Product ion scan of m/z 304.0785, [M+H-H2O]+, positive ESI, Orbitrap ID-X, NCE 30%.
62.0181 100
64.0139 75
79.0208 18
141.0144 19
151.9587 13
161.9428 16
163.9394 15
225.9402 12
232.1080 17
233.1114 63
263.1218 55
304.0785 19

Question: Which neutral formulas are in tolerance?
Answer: C16H13F2NO4 (+1.6 ppm), C12H18ClFN3O2P (+2.7 ppm), C11H23Cl2FNO2P (-3.0 ppm), C12H12FN7OS (+3.1 ppm); 31 CHNOPSFCl formulas within 5 ppm
Question: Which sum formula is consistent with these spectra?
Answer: C16H13F2NO4
Question: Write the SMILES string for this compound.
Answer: c1cc(C(=O)O)c(OC)cc1CNC(=O)c1cc(F)ccc1F
